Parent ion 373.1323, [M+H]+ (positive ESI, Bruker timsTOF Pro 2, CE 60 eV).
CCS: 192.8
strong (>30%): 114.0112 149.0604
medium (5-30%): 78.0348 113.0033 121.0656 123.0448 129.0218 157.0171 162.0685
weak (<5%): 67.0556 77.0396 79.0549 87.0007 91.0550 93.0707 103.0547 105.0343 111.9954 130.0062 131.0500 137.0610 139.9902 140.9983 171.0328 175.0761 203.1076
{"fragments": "157.0171 C6H6ClN2O+; 149.0604 C9H9O2+; 123.0448 C7H7O2+; 114.0112 C5H5ClN+; 78.0348 C5H4N+", "diagnostic_ions": "77.0396 = phenyl", "formula": "C20H21ClN2O3", "rdbe": "11", "groups": "amide; benzene ring; pyridine; aryl chloride", "smiles": "c1cc(C2(CNC(=O)c3ccncc3Cl)CCCC2)cc2c1OCCO2"}
